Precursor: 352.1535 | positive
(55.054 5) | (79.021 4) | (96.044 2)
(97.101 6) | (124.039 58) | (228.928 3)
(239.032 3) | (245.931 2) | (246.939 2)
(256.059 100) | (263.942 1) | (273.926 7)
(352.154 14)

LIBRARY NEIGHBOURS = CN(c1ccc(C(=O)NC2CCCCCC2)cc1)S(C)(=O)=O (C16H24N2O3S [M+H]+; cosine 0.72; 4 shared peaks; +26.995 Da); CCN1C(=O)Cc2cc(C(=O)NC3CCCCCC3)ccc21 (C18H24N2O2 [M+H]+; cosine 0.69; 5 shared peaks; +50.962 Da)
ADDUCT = [M+H]+
FORMULA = C16H21F4NO3
FRAGMENTS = 256.059 C9H10F4NO3+, 239.032 C9H7F4O3+, 124.039 C6H6NO2+, 97.101 C7H13+, 55.054 C4H7+
SMILES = O=C(NC1CCCCCC1)c1ccc(COCC(F)(F)C(F)F)o1
NAME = N-cycloheptyl-5-[(2,2,3,3-tetrafluoropropoxy)methyl]-2-furamide
INSTRUMENT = Orbitrap ID-X
COLLISION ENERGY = NCE 30%
